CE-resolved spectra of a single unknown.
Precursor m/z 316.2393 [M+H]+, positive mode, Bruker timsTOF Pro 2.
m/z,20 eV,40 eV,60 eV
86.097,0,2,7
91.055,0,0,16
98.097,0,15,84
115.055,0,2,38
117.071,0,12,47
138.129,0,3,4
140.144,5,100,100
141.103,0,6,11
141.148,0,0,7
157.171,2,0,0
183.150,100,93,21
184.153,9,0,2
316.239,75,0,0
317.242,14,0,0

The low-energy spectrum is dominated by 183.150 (C10H19N2O+), the high-energy spectrum by 140.144 (C9H18N+).
Question: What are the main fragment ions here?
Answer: 183.150 C10H19N2O+; 141.103 C7H13N2O+; 140.144 C9H18N+; 117.071 C9H9+; 115.055 C9H7+; 98.097 C6H12N+; 91.055 C7H7+
Question: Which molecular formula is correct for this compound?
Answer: C19H29N3O
Question: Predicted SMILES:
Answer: CCCN1CCC(CNC(=O)NC2Cc3ccccc3C2)CC1
